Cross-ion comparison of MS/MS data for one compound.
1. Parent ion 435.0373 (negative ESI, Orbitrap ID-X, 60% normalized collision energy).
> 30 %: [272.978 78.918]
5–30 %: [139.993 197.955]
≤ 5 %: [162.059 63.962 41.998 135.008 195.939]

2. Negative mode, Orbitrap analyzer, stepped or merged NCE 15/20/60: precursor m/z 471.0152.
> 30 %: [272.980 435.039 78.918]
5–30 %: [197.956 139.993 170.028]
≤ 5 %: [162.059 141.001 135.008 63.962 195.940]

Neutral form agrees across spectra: 436.0446 from 435.0373 as [M-H]-, 436.0458 from 471.0152 as [M+Cl]-.
{"formula": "C19H21BrN2O3S", "fragments": "from the [M+Cl]- precursor, 435.039 C19H20BrN2O3S-; 197.956 C7H5BrNO-; 170.028 C7H8NO2S-; 162.059 C6H12NO2S-; 78.918 Br-", "smiles": "CN(C1CCCC1)S(=O)(=O)c1ccc(C(=O)Nc2cccc(Br)c2)cc1"}
